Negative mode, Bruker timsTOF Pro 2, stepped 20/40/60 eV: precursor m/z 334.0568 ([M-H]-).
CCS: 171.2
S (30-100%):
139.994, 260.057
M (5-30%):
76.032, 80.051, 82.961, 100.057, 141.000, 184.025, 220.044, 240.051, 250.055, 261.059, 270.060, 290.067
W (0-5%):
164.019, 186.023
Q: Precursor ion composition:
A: C13H14F2NO5S-
Q: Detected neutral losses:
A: CO2 (carbon dioxide) to 290.067
Q: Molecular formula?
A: C13H15F2NO5S
Q: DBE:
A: 6
Q: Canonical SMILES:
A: COc1ccc(S(=O)(=O)NC2(C)CC(F)(F)C2)cc1C(=O)O
